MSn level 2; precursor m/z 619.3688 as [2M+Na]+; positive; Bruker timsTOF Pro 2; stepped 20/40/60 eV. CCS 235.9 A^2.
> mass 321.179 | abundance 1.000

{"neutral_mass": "298.1893", "formula": "C15H26N2O4", "fragments": "321.179 C15H26N2NaO4+"}
